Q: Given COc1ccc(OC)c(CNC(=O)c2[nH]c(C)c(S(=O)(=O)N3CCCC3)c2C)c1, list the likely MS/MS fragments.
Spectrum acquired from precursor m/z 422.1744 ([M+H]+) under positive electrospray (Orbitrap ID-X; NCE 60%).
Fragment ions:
255.080:9 184.007:4[C7H6NO3S+] 151.075:90[C9H11O2+] 149.071:6[C8H9N2O+] 139.075:23[C8H11O2+] 138.055:3 136.039:2 123.080:24[C8H11O+] 121.065:100[C8H9O+] 119.049:2[C8H7O+] 108.057:4 106.041:2 105.044:3[C6H5N2+] 95.049:6[C6H7O+] 93.070:3[C7H9+] 91.054:29[C7H7+] 77.038:3[C6H5+] 72.080:6[C4H10N+] 70.065:14[C4H8N+] 65.038:2
